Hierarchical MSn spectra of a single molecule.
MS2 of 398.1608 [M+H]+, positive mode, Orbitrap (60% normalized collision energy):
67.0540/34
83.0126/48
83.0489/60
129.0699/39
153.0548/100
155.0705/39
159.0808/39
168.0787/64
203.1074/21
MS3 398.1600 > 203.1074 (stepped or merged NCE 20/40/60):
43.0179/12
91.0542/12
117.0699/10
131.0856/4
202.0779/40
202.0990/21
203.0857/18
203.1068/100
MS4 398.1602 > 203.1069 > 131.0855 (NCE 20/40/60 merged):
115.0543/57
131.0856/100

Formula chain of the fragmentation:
C22H24NO6+ -(C9H9NO4)-> C13H15O2+
Elemental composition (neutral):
C22H23NO6
Origin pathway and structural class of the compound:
Polyketides / Cyclic polyketides / 4-pyrone derivatives
Library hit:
Aureothin
Suggested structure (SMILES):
c1(C)c(C2CC(=CC(C)=Cc3ccc([N+](=O)[O-])cc3)CO2)oc(OC)c(C)c1=O
Reported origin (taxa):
Streptomyces thioluteus, Streptomyces orinoci
